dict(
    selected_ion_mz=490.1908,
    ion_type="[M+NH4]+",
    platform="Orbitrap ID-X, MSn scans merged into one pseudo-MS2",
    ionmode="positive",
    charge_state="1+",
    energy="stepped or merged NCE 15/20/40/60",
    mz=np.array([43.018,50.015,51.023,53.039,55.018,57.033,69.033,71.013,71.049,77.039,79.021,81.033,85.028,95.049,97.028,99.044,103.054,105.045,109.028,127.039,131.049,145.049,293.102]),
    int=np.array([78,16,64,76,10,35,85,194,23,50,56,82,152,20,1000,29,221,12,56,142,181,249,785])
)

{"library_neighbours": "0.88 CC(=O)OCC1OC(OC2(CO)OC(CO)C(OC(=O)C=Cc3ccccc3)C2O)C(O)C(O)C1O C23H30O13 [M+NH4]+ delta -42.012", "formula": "C21H28O12", "class": "Cinnamic acids and derivatives / Cinnamic acid esters", "groups": "ester, alcohol, glycoside, benzene ring", "smiles": "O=C(C=Cc1ccccc1)OC1C(CO)OC(CO)(OC2OC(CO)C(O)C(O)C2O)C1O"}
